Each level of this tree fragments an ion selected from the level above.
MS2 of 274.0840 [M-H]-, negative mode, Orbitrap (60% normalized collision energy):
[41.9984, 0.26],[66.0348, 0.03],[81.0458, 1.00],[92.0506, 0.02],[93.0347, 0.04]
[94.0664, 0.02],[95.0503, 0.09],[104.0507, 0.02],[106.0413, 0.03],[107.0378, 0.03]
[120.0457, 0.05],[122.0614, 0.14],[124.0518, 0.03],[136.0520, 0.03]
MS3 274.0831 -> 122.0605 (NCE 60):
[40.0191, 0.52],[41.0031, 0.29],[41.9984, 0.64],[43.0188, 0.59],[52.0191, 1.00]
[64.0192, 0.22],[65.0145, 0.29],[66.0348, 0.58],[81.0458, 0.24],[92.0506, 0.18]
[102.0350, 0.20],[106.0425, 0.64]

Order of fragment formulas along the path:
C13H12N3O4- -(C6H4N2O3)-> C7H8NO-
FORMULA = C13H13N3O4
SMILES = O=C(O)C1c2ccoc2CCN1C(=O)c1cnc(C)[nH]1
